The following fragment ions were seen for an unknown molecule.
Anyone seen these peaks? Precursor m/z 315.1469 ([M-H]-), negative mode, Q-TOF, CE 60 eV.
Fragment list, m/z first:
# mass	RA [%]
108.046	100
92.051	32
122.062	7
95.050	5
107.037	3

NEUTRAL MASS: 316.1535
PRECURSOR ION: C16H19N4O3-
FRAGMENTS: 122.062 C7H8NO-, 108.046 C6H6NO-, 92.051 C6H6N-
FORMULA: C16H20N4O3
RDBE: 9
GROUPS: amide, pyridine, pyrazole
SMILES: O=c1cc(C)ccn1CC(=O)NC1CCOC1c1ccnn1C
